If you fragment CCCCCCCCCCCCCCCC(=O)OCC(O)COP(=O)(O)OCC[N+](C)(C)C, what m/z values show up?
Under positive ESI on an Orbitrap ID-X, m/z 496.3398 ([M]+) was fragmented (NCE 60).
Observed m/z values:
# high (30-100%)
86.096 [C5H12N+] 104.107 [C5H14NO+] 125.000 [C2H6O4P+] 184.074 [C5H15NO4P+]
# mid (5-30%)
57.070 [C4H9+] 60.081 [C3H10N+] 71.073 [C4H9N+] 98.984 [H4O4P+]
